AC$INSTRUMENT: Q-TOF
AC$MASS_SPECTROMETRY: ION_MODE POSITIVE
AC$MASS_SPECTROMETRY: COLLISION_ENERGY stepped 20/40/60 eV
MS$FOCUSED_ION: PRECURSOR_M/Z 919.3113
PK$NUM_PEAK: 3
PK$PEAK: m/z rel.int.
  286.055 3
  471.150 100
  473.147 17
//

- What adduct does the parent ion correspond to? [2M+Na]+
- Which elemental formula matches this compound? C21H28N4O3S2
- Which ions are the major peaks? 471.150 C21H28N4NaO3S2+
